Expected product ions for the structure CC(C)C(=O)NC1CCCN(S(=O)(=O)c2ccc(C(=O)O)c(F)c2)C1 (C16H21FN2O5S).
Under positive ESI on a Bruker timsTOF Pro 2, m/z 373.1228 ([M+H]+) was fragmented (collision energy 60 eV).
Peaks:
BEGIN PEAKS
139.020 <100.0> <C7H4FO2+>
83.029 <54.7>
167.026 <24.4>
121.009 <14.7> <C7H2FO+>
84.081 <10.1> <C5H10N+>
202.981 <10.0> <C7H4FO4S+>
83.073 <9.9> <C5H9N+>
82.065 <9.6> <C5H8N+>
111.026 <5.0>
68.049 <4.1> <C4H6N+>
93.013 <2.0> <C6H2F+>
END PEAKS
